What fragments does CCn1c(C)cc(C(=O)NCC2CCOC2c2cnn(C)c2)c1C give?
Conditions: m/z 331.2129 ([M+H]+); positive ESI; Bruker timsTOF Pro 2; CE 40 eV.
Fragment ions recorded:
mz: [95.0615,122.0604,123.0935,124.1127,135.0922,150.0920,153.1027,165.1028]
intensity: [3,4,2,3,2,100,7,5]
ion: ["C5H7N2+","C7H8NO+","C7H11N2+","C8H14N+","C8H11N2+","C9H12NO+","C8H13N2O+","C9H13N2O+"]
Ion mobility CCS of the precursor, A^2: 185.4
